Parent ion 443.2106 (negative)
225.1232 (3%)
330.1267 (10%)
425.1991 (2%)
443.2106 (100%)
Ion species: [M-H]-. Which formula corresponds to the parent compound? C23H32N4O3S. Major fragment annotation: 330.1267 C17H20N3O2S-. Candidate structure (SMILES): Cc1ncsc1-c1ccc(C(C)NC(=O)C2CC(O)CN2C(=O)C(N)C(C)(C)C)cc1. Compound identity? E3 ligase Ligand 1A. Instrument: Orbitrap ID-X. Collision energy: NCE 20%.
